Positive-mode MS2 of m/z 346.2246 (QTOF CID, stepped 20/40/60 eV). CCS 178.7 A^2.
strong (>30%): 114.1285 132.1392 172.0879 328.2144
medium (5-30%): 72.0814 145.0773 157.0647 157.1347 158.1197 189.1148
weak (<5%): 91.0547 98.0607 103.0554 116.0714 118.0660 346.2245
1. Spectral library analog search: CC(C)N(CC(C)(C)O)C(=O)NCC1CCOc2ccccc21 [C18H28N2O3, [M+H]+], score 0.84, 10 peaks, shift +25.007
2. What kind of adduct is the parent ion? [M+H]+
3. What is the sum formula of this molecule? C18H27N5O2
4. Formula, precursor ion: C18H28N5O2+
5. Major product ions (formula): 328.2144 C18H26N5O+; 189.1148 C10H13N4+; 172.0879 C10H10N3+; 158.1197 C8H16NO2+; 157.1347 C8H17N2O+; 132.1392 C7H18NO+; 114.1285 C7H16N+; 72.0814 C4H10N+
6. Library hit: 3-(2-hydroxy-2-methylpropyl)-3-(propan-2-yl)-1-{1-[3-(1H-1,2,4-triazol-1-yl)phenyl]ethyl}urea
7. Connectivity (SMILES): CC(NC(=O)N(CC(C)(C)O)C(C)C)c1cccc(-n2cncn2)c1
